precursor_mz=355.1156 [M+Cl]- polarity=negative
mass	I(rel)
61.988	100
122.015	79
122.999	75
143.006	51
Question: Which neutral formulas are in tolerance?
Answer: C13H19F3N4O2 (+0.6 ppm), C11H16N10O2 (+1.3 ppm), C18H22ClFN2 (+2.0 ppm); 18 CHNOPSFCl formulas within 5 ppm
Question: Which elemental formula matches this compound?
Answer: C13H19F3N4O2
Question: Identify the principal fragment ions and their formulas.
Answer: 122.015 C5HFN3-
Question: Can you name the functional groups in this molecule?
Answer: urea, pyrazole, trifluoromethyl
Question: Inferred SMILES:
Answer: C1C(NC(=O)Nc2cnn(CC(F)(F)F)c2)CCOC1(C)C
Question: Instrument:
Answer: Orbitrap ID-X
Question: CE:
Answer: 60% (normalized)
